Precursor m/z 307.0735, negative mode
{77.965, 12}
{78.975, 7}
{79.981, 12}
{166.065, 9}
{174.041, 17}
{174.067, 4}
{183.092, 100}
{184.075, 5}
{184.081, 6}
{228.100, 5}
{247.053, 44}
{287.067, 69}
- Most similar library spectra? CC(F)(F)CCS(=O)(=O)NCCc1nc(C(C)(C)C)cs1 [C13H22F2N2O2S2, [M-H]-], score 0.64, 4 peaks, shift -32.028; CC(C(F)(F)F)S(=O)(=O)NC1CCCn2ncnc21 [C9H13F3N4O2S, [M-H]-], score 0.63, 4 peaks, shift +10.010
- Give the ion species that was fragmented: [M-H]-
- Candidate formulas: C12H15F3N2O2S (+0.5 ppm), C13H19F2O2PS (-1.2 ppm), C20H11F3 (-1.7 ppm), C15H17O5P (-1.9 ppm), C12H18FO6P (-5.6 ppm); 66 CHNOPSFCl formulas within 10 ppm
- Determine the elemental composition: C12H15F3N2O2S
- MS2 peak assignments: 287.067 C12H13F2N2O2S-, 247.053 C10H10F3N2S-, 228.100 C12H13F3N-, 79.981 H2NO2S-, 77.965 NO2S-
- How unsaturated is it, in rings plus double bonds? 5
- functional_groups: aniline nitrogen; sulfonamide; benzene ring; trifluoromethyl
- Report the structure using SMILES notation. NS(=O)(=O)c1ccc(NC2CCCC2)c(C(F)(F)F)c1
- Instrument: Bruker timsTOF Pro 2
- CE: 40 eV
- Collision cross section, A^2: 171.6
